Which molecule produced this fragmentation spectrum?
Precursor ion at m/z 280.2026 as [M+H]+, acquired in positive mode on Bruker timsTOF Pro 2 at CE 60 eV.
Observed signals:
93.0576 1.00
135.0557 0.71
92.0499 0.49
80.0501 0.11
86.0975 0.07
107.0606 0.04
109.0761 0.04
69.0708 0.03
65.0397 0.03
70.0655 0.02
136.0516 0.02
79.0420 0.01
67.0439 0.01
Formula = C15H25N3O2
Smiles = COCCC(NC(=O)NCc1cccnc1)C(C)(C)C
